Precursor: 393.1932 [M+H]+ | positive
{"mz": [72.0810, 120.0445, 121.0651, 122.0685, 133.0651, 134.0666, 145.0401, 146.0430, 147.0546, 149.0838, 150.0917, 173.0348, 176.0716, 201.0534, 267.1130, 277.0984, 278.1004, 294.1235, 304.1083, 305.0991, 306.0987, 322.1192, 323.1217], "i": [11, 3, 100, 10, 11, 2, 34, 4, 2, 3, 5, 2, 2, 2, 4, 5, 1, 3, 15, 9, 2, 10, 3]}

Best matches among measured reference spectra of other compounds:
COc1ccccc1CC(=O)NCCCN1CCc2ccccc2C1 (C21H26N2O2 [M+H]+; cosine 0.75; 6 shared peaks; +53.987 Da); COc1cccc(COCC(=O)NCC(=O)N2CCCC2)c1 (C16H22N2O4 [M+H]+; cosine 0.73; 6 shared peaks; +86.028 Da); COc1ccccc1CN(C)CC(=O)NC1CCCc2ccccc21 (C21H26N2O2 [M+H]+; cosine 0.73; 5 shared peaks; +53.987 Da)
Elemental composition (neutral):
C22H24N4O3
What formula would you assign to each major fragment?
322.1192 C18H16N3O3+; 304.1083 C18H14N3O2+; 277.0984 C17H13N2O2+; 150.0917 C9H12NO+; 145.0401 C8H5N2O+; 133.0651 C9H9O+; 121.0651 C8H9O+; 72.0810 C4H10N+
SMILES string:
c1(C(CNC(=O)c2nc3ccccc3c(=O)[nH]2)N2CCCC2)ccc(OC)cc1
Instrument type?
Bruker timsTOF Pro 2
Collision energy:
40 eV
Collision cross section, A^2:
201.5
